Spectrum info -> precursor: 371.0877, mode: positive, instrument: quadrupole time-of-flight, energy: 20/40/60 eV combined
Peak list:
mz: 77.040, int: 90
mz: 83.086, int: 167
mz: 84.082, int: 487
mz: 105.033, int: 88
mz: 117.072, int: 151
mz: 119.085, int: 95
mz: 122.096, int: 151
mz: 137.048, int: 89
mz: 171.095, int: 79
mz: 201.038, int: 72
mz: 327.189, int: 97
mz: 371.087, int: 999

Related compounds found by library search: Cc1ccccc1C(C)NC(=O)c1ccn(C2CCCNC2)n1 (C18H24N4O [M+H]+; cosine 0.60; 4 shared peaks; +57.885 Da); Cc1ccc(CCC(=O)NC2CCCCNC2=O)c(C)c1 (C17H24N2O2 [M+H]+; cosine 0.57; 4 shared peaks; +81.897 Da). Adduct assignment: [M+H]+. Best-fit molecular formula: C16H16F2N2O4S. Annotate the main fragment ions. 84.082 C5H10N+. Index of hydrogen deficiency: 9. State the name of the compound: N-(2,3-difluorophenyl)-5-(piperidine-1-sulfonyl)furan-2-carboxamide. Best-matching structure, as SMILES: O=C(Nc1cccc(F)c1F)c1ccc(S(=O)(=O)N2CCCCC2)o1.
